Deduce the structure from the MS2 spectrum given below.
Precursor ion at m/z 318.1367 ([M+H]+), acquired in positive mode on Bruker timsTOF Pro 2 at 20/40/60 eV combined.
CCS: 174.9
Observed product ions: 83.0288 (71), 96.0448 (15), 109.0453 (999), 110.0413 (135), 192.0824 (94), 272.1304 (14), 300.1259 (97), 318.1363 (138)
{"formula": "C15H16FN5O2", "smiles": "Cn1ncc(C(=O)NC2CCN(Cc3ccc(F)cc3)C2=O)n1"}
